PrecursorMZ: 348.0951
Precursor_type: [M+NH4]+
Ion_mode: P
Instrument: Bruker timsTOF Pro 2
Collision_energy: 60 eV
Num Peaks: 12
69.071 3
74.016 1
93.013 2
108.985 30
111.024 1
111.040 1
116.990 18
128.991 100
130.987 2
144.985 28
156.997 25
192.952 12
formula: C14H16ClFN2O2S
smiles: C(#N)CCN(C(C)C1CC1)S(=O)(=O)c1ccc(F)cc1Cl
